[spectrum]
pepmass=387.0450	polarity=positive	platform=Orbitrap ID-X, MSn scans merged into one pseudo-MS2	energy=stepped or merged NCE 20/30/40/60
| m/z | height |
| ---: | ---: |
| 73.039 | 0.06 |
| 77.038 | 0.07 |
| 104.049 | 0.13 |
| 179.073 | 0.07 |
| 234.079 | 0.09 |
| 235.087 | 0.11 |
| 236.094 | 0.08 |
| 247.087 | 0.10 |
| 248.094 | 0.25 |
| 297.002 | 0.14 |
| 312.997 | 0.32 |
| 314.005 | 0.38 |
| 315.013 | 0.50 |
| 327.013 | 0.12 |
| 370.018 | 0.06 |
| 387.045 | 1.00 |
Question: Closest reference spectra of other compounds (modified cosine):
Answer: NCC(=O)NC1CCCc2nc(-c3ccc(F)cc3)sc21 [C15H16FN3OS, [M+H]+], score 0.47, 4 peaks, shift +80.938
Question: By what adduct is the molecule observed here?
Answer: [M+H]+
Question: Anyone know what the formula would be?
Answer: C17H15BrN4O2
Question: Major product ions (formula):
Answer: 327.013 C16H12BrN2O+, 315.013 C15H12BrN2O+, 314.005 C15H11BrN2O+, 312.997 C15H10BrN2O+, 297.002 C15H10BrN2+, 248.094 C16H12N2O+, 247.087 C16H11N2O+, 235.087 C15H11N2O+
Question: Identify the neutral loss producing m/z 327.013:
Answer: CH4N2O
Question: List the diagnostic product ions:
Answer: 77.038 = phenyl
Question: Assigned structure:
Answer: n1(-c2ccccc2)nccc1-c1cc(Br)ccc1OCC(=O)NN
